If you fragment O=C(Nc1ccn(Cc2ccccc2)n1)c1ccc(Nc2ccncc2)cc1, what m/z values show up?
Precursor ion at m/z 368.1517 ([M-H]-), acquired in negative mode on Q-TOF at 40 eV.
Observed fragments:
Abundant (over 30%):
169.077 [C11H9N2-], 108.021 [C4H2N3O-], 276.090 [C15H10N5O-]
Less abundant (5 to 30%):
168.070 [C11H8N2-], 233.084, 277.096 [C15H11N5O-], 368.154 [C22H18N5O-], 249.101
